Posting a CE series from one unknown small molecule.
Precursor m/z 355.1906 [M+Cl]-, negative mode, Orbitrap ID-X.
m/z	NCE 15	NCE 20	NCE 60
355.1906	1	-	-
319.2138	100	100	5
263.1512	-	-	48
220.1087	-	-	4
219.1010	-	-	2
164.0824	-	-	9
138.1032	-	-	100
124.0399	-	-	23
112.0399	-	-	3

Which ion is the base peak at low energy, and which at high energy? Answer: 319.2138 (C17H27N4O2-) and 138.1032 (C7H12N3-), respectively.
{"fragments": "319.2138 C17H27N4O2-, 263.1512 C13H19N4O2-, 138.1032 C7H12N3-, 124.0399 C6H6NO2-", "formula": "C17H28N4O2", "smiles": "CC(C)(C)c1cc(NC(=O)C2CC(=O)N(C)C2)n(C(C)(C)C)n1"}
